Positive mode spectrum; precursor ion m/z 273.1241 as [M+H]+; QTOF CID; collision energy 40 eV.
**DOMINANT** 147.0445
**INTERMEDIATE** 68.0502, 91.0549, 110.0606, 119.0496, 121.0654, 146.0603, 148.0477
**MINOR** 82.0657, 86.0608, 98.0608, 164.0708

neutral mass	272.1161
precursor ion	C15H17N2O3+
fragments	147.0445 C9H7O2+, 119.0496 C8H7O+, 91.0549 C7H7+
diagnostic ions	91.0549 = benzyl/tropylium
formula	C15H16N2O3
rdbe	9
groups	amide, benzene ring
smiles	Cc1noc(C)c1CNC(=O)c1ccc2c(c1)CCO2
